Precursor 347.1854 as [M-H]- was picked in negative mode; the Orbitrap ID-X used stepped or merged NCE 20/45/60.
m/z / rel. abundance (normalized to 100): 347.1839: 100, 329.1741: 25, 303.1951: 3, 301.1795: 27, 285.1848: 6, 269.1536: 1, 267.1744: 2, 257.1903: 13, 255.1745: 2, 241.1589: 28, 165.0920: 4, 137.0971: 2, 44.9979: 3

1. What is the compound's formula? C20H28O5
2. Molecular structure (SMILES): C12(C)CCCC(C)(C3CCC4CC3(C(=O)O)CC4=C)C1C(O)OC2=O
